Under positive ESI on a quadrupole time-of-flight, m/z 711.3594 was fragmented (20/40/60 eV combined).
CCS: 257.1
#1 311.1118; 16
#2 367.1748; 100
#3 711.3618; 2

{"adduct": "[2M+Na]+", "neutral_mass": "344.1848", "formula": "C18H24N4O3", "rdbe": "9", "smiles": "N(C)(C)C(=O)COc1cccc(C(=O)Nc2ccn(C(C)(C)C)n2)c1"}
